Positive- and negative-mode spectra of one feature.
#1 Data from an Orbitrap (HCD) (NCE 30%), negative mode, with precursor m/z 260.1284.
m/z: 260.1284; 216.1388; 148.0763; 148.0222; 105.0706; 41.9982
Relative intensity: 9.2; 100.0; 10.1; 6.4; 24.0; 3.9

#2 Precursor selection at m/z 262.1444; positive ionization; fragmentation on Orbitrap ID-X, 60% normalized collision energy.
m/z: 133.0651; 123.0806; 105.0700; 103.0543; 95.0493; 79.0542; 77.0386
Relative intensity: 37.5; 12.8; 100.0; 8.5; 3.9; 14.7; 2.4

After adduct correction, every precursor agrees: 261.1357 from 260.1284 as [M-H]-; 261.1371 from 262.1444 as [M+H]+.
Q: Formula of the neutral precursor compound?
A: C15H19NO3
Q: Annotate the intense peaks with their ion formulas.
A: from the [M+H]+ precursor, 133.0651 C9H9O+, 105.0700 C8H9+, 103.0543 C8H7+, 95.0493 C6H7O+, 79.0542 C6H7+
Q: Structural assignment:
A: Cc1cccc(C)c1C(=O)N1CCCC(C(=O)O)C1
